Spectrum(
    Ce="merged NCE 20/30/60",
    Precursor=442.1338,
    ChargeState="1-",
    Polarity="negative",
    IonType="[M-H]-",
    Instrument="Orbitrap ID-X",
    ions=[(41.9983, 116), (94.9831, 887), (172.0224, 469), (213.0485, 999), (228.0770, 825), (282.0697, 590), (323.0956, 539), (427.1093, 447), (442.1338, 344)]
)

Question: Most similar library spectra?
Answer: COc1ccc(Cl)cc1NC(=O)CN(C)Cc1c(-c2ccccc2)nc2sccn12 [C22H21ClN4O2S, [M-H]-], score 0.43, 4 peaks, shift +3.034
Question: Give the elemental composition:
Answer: C24H21N5O2S
Question: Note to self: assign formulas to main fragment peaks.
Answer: 427.1093 C23H17N5O2S-, 228.0770 C12H10N3O2-, 213.0485 C12H9N2S-
Question: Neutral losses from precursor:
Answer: CH3 (a methyl radical) to 427.1093
Question: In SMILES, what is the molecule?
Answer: Cc1nn(-c2ccccc2)c2sc(C(=O)Nc3c(C)n(C)n(-c4ccccc4)c3=O)cc12
